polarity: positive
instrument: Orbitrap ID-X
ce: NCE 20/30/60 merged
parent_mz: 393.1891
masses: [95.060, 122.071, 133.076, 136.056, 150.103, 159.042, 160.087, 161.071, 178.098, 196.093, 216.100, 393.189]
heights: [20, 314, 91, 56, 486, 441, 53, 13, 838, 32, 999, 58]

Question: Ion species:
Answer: [M+H]+
Question: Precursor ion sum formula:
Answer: C20H24F3N4O+
Question: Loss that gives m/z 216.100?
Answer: C9H11N3O
Question: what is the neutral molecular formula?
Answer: C20H23F3N4O
Question: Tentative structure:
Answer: NCC1CCCn2ncc(C(=O)N(Cc3ccccc3C(F)(F)F)C3CC3)c21
